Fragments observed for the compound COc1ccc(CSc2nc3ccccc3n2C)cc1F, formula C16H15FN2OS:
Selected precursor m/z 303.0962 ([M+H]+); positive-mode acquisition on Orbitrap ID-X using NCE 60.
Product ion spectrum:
High [>30%]: 139.055 [C8H8FO+]
Mid [5-30%]: 77.038 [C6H5+] / 105.033 [C7H5O+]
Low [<5%]: 91.054 [C7H7+] / 95.049 / 109.044 [C7H6F+]
